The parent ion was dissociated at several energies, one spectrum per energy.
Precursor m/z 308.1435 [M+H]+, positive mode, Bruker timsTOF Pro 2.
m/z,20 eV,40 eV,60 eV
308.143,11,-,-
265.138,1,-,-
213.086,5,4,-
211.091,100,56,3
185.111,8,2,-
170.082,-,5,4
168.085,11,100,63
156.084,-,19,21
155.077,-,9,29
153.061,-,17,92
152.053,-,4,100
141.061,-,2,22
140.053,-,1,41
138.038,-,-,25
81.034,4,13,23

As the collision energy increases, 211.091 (C10H15N2OS+) gives way to 152.053 (C8H10NS+) as the dominant ion.
For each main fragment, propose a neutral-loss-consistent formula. 211.091 C10H15N2OS+; 168.085 C9H14NS+; 156.084 C8H14NS+; 155.077 C8H13NS+; 153.061 C8H11NS+; 152.053 C8H10NS+; 141.061 C7H11NS+; 140.053 C7H10NS+
Elemental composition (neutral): C15H21N3O2S
Structure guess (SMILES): CC(C)(C)c1csc(CCNC(=O)NCc2ccco2)n1
